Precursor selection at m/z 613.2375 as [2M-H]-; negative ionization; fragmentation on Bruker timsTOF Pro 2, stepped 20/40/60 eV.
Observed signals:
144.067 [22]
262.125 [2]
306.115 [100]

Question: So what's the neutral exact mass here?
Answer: 307.1220
Question: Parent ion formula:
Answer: C32H35F2N2O8-
Question: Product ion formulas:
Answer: 306.115 C16H17FNO4-, 144.067 C6H10NO3-
Question: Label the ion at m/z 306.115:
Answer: C16H17FNO4-
Question: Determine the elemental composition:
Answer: C16H18FNO4
Question: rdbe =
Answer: 8
Question: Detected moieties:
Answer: carboxylic acid; amide; benzene ring; morpholine; aryl fluoride
Question: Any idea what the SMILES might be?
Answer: CC1CN(C(=O)C2CCc3cc(F)ccc32)CC(C(=O)O)O1
Question: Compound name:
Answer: rac-(2R,6R)-4-(5-fluoro-2,3-dihydro-1H-indene-1-carbonyl)-6-methylmorpholine-2-carboxylic acid
